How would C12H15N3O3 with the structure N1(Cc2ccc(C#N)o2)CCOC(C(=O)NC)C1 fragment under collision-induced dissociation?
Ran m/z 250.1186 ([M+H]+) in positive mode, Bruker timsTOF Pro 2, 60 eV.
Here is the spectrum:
1) 106.0294 <514>
2) 79.0180 <150>
3) 78.0340 <1000>
Collision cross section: 157.4
